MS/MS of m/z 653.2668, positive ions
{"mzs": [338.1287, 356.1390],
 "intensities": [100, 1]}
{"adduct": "[2M+Na]+", "neutral_mass": "315.1383", "formula": "C17H18FN3O2", "rdbe": "10", "instrument": "Bruker timsTOF Pro 2", "collision_energy": "20/40/60 eV combined", "ccs": "254.1"}
